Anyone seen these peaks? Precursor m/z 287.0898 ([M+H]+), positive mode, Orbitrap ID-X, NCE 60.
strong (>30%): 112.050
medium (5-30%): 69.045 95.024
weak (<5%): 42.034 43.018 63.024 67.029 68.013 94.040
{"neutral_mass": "286.0826", "precursor_ion": "C9H12FN6O4+", "fragments": "112.050 C4H6N3O+; 95.024 C4H3N2O+; 94.040 C4H4N3+; 69.045 C3H5N2+", "formula": "C9H11FN6O4", "rdbe": "7", "name": "Azvudine", "smiles": "[N-]=[N+]=NC1(CO)OC(n2ccc(N)nc2=O)C(F)C1O"}
